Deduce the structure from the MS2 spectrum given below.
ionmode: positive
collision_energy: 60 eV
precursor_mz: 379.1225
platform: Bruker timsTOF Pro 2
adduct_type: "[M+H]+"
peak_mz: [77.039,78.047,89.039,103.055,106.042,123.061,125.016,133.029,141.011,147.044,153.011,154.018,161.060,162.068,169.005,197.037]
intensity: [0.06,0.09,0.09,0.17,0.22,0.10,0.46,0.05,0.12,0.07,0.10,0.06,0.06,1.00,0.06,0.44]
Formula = C19H20ClFN2O3
Name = 1-[2-(8-chloro-2,3-dihydro-1,4-benzodioxin-6-yl)ethyl]-3-[2-(4-fluorophenyl)ethyl]urea
Smiles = C(CNC(=O)NCCc1cc(Cl)c2c(c1)OCCO2)c1ccc(F)cc1
